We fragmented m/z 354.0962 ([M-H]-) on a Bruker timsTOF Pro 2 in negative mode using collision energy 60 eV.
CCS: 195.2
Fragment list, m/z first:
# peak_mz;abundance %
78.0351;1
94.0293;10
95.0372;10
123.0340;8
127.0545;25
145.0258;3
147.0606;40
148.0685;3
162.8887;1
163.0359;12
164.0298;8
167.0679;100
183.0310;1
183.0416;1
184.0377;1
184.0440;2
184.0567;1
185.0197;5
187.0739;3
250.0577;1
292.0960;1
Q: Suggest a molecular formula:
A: C17H16F3NO4
Q: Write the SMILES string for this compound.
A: CC(C)(CNC(=O)c1cc(C(=O)O)co1)c1ccc(C(F)(F)F)cc1
